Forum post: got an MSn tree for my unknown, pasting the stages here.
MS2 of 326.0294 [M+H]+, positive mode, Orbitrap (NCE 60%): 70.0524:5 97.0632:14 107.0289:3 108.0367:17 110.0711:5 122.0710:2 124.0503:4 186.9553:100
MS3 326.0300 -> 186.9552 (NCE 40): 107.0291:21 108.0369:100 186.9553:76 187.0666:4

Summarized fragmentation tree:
C13H14BrFN3O+ -(C6H9N3O)-> C7H5BrF+
Formula	C13H13BrFN3O
Smiles	c1(Br)ccc(F)cc1CN(C(C)=O)c1cnn(C)c1
